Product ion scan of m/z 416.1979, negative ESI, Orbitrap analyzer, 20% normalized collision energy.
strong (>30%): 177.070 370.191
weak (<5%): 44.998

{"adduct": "[M+HCOO]-", "formula": "C16H29N5O3S", "fragments": "370.191 C16H28N5O3S-, 177.070 C6H13N2O2S-", "smiles": "CCc1nn(C)c(CC)c1CNC(=O)N1CCC(CS(N)(=O)=O)CC1"}
